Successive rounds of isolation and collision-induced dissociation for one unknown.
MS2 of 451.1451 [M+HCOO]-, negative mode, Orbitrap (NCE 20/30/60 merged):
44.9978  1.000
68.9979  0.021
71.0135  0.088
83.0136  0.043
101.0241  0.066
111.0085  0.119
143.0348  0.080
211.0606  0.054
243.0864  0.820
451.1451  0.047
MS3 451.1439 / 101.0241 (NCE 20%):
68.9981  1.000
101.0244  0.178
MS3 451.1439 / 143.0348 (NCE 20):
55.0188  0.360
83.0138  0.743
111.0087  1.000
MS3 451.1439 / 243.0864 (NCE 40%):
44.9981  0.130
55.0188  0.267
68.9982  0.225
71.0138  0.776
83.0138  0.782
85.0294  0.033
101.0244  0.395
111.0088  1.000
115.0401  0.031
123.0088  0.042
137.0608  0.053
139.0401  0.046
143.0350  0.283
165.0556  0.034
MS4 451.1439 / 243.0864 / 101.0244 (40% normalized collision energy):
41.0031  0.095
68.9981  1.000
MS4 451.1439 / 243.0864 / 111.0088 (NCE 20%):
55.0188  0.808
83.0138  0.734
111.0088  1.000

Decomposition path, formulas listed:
C18H27O13-, minus C14H22O10 gives C4H5O3-
C18H27O13-, minus C12H20O9 gives C6H7O4-
C18H27O13-, minus C7H12O7 gives C11H15O6-, minus C7H10O3 gives C4H5O3-
C18H27O13-, minus C7H12O7 gives C11H15O6-, minus C6H12O3 gives C5H3O3-
1. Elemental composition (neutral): C17H26O11
2. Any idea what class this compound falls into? Terpene glycosides
3. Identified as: 6beta-hydroxyloganin
4. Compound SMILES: COC(=O)C1=COC(OC2OC(CO)C(O)C(O)C2O)C2C(C)C(O)C(O)C12
5. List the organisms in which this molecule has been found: Nyctanthes arbor-tristis, Citharexylum spinosum, Citharexylum fruticosum, Citharexylum flexuosum and others
